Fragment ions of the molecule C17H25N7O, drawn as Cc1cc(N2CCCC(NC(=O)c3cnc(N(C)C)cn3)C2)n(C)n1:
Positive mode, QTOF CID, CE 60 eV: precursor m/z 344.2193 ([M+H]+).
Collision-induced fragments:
strong (>30%): 80.038 [C4H4N2+] 95.061 [C5H7N2+]
medium (5-30%): 83.061 [C4H7N2+] 110.072 [C5H8N3+] 122.072 [C6H8N3+] 124.088 [C6H10N3+] 148.088 [C8H10N3+] 149.084 [C7H9N4+] 150.067 [C7H8N3O+] 150.103 [C8H12N3+] 162.103 [C9H12N3+] 178.135 [C10H16N3+]
weak (<5%): 109.077 [C6H9N2+] 134.072 [C7H8N3+] 136.088 [C7H10N3+] 163.111
CCS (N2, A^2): 185.8
